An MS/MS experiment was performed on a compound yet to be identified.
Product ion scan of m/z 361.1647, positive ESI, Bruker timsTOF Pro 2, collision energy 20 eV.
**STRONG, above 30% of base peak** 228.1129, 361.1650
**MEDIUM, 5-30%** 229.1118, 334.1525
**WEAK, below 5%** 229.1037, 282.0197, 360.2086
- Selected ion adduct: [M+H-CH3OH]+
- Formula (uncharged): C22H24N4O3
- What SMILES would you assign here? COC(=O)Cc1ccccc1NC(=O)c1nc(C)n(-c2ccccc2C(C)C)n1
